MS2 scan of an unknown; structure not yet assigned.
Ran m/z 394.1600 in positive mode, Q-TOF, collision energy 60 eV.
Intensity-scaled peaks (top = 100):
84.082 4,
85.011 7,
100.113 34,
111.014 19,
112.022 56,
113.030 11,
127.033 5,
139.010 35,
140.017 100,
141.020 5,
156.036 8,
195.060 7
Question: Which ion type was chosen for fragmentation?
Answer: [M+H]+
Question: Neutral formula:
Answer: C19H24FN3O3S
Question: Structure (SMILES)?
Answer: CCC(NC(=O)c1sc(COc2ccc(F)cc2)nc1C)(C(N)=O)C(C)C
